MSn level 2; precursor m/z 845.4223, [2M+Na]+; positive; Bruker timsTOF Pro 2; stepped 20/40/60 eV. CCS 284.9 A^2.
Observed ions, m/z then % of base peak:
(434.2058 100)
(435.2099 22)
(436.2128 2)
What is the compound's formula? C23H29N3O4. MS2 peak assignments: 434.2058 C23H29N3NaO4+.
